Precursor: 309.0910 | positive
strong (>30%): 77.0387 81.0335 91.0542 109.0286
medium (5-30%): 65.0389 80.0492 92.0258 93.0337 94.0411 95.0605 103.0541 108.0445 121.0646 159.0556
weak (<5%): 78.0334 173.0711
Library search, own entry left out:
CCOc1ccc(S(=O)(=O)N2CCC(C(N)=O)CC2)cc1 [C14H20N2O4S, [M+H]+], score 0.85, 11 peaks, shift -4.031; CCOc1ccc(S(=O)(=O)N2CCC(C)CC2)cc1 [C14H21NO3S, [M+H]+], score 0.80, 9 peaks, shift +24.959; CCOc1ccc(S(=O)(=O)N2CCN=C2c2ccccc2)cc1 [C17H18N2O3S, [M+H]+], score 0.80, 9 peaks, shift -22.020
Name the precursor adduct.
[M+H]+
Suggest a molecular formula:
C14H16N2O4S
What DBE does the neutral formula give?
8
Molecular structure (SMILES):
CCOc1ccc(S(=O)(=O)Nc2nocc2C2CC2)cc1
Instrument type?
Bruker timsTOF Pro 2
CE:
60 eV
Collision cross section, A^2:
171.3
